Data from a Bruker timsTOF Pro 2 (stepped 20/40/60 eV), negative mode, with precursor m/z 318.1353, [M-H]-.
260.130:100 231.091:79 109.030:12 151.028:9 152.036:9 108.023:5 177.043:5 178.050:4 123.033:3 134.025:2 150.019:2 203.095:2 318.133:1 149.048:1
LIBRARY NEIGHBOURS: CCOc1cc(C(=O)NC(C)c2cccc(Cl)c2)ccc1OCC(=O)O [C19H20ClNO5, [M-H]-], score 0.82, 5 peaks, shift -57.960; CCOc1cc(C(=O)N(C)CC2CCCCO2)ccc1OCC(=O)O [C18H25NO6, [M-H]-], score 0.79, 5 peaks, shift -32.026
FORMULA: C17H21NO5
PRECURSOR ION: C17H20NO5-
RDBE: 8
SMILES: CCOc1cc(C(=O)NC2CC=CCC2)ccc1OCC(=O)O
